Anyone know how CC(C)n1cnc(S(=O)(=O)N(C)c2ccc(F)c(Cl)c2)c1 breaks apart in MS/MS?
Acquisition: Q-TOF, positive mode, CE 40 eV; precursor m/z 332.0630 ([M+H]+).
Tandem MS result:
130.992 58
158.018 462
159.025 999
173.039 49
